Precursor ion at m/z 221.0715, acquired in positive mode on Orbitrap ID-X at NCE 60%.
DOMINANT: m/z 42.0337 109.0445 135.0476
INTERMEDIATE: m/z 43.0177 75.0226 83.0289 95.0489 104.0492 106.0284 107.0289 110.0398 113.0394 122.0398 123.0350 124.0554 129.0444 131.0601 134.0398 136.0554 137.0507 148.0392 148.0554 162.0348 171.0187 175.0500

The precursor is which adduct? [M+H]+. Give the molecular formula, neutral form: C11H9FN2O2. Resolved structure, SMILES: Fc1ccc(-n2cc(C(=O)O)c(C)n2)cc1.
